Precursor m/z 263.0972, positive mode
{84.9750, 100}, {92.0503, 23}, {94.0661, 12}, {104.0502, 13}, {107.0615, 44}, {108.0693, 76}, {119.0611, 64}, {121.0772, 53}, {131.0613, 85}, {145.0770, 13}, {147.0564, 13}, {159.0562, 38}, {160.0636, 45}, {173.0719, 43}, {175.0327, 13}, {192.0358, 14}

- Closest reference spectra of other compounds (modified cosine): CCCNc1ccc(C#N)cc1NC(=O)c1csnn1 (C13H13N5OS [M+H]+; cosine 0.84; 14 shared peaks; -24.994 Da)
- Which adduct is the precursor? [M+H]+
- Formulas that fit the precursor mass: C7H17F2N2O4P (+2.0 ppm), C17H11FN2 (-2.7 ppm), C12H14N4OS (+4.2 ppm), C10H16FN2O3P (+6.4 ppm), C16H16ClF (-9.7 ppm); 24 CHNOPSFCl formulas within 10 ppm
- Chemical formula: C12H14N4OS
- Suggested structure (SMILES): CCCNc1ccccc1NC(=O)c1csnn1
- Which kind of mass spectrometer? Bruker timsTOF Pro 2
- CE: 40 eV
